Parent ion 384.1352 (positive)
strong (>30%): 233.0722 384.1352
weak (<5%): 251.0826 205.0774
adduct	[M+H]+
formula	C20H18FN3O4
smiles	CCOc1cn(-c2ccc(F)cc2)nc1C(=O)Nc1ccc2c(c1)OCCO2
instrument	Orbitrap ID-X
collision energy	20% (normalized)
